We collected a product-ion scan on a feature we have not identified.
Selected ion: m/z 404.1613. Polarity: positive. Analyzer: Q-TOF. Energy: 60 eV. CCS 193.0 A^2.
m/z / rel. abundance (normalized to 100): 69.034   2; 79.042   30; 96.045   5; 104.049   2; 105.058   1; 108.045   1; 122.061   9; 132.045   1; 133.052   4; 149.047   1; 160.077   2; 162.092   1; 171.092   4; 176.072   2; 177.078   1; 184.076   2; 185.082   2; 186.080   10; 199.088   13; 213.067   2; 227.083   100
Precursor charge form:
[M+H]+
So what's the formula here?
C23H21N3O4
SMILES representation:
O=C(COc1ccc(N2CCCC2=O)cc1)Nc1ccc(Oc2ccncc2)cc1
